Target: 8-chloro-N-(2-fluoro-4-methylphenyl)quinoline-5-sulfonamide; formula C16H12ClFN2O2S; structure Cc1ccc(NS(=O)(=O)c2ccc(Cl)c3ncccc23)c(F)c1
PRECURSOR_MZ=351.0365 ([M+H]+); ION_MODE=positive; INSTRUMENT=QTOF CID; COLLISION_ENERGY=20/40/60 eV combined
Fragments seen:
# Faint, <5%
101.039
# Moderate, 5-30%
124.056
# Intense, >30%
163.019 351.038 125.064 128.050
